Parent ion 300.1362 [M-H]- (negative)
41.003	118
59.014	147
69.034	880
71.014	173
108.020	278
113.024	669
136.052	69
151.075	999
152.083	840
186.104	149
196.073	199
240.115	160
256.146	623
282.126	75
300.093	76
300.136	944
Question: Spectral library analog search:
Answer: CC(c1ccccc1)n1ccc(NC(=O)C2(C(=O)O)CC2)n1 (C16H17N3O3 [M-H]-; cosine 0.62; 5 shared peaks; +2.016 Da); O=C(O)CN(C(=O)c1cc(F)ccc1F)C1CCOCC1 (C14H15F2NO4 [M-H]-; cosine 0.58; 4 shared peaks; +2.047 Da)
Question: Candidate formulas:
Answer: C10H25Cl2N5O (-0.5 ppm), C13H20FN3O4 (-1.0 ppm), C8H21ClFN7O2 (+1.8 ppm), C16H19N3O3 (+2.8 ppm), C10H21F2N3O5 (-4.8 ppm); 14 CHNOPSFCl formulas within 5 ppm
Question: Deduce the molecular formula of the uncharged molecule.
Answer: C16H19N3O3
Question: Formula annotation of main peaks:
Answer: 256.146 C15H18N3O-; 152.083 C7H10N3O-; 151.075 C7H9N3O-; 113.024 C5H5O3-; 69.034 C4H5O-
Question: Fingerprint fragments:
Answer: 59.014 = acetate or sugar cross-ring ion
Question: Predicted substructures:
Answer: carboxylic acid, amide, benzene ring, pyrazole
Question: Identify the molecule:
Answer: 5-{[1-(2-methylbenzyl)-1H-pyrazol-3-yl]amino}-5-oxopentanoic acid
Question: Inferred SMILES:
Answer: Cc1ccccc1Cn1ccc(NC(=O)CCCC(=O)O)n1
Question: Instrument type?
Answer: Orbitrap ID-X
Question: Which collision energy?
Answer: NCE 30
